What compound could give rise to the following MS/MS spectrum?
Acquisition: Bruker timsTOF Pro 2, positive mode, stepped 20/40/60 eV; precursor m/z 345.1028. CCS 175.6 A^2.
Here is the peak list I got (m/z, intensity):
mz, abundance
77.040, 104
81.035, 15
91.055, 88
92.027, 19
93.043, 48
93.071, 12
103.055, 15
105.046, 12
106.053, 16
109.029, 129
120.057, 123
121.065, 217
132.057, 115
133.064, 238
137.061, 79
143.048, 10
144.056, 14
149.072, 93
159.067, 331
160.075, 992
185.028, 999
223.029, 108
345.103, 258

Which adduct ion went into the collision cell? [M+H]+. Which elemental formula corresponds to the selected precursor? C16H17N4O3S+. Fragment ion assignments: 185.028 C8H9O3S+, 159.067 C8H7N4+, 121.065 C8H9O+. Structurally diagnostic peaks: 77.040 = phenyl. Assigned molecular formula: C16H16N4O3S. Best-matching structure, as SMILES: CCOc1ccc(S(=O)(=O)Nc2cccnc2-n2cccn2)cc1.
